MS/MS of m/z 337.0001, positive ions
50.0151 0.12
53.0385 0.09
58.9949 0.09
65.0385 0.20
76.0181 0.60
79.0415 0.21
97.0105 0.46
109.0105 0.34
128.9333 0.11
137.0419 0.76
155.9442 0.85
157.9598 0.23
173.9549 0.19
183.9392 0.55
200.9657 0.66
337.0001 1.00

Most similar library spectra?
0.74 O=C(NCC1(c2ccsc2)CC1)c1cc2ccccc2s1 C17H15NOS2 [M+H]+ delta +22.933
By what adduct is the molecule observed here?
[M+H]+
Enter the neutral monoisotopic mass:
335.9932
Formula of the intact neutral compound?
C14H13BrN2OS
Fragmentation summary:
200.9657 C6H6BrN2O+; 183.9392 C6H3BrNO+; 155.9442 C5H3BrN+; 137.0419 C8H9S+; 76.0181 C5H2N+
Structure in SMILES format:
c1(C2(CNC(=O)c3cncc(Br)c3)CC2)ccsc1
MS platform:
Orbitrap ID-X, MSn scans merged into one pseudo-MS2
Energy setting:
NCE 20/30/40/60 merged
